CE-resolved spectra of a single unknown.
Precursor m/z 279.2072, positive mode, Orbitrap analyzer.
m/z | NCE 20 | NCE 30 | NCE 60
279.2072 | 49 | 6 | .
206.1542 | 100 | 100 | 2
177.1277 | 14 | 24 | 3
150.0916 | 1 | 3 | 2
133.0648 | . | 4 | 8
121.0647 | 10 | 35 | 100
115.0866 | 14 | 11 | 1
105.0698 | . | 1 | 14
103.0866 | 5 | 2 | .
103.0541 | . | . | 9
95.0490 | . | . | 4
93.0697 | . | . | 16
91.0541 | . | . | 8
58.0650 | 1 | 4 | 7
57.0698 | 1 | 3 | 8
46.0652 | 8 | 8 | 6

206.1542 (C13H20NO+) rules the low-energy spectrum, and 121.0647 (C8H9O+) rules the high-energy one.
{"adduct": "[M+H]+", "fragments": "206.1542 C13H20NO+; 177.1277 C12H17O+; 121.0647 C8H9O+; 115.0866 C5H11N2O+; 105.0698 C8H9+; 93.0697 C7H9+", "formula": "C16H26N2O2", "smiles": "CCCCOc1cccc(CCNCC(=O)N(C)C)c1", "name": "Evenamide"}
